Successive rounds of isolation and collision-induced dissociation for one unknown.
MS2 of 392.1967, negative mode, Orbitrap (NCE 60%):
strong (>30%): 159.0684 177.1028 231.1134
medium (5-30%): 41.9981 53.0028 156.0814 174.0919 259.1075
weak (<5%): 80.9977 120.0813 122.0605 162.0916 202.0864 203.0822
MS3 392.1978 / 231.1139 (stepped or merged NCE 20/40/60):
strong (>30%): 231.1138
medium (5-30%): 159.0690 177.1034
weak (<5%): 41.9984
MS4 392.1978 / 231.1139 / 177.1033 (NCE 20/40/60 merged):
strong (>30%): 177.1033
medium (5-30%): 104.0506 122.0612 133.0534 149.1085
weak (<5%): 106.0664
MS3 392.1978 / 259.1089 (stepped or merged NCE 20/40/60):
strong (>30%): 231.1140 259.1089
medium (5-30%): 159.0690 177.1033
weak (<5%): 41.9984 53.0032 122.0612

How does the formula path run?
C23H26N3O3-, minus C10H11NO gives C13H15N2O2-, minus C3H2O gives C10H13N2O-
C23H26N3O3-, minus C9H11N gives C14H15N2O3-
{"adduct": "[M-H]-", "formula": "C23H27N3O3", "smiles": "CCc1ccccc1N1CC(C(=O)Nc2ccc(CC(=O)N(C)C)cc2)CC1=O"}
